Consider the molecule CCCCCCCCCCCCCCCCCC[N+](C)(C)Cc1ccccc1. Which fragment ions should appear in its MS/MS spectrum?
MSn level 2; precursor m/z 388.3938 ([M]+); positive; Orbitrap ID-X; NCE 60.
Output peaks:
(58.065, 472) (C3H8N+);
(65.038, 27);
(91.054, 999) (C7H7+);
(296.332, 48) (C20H42N+)
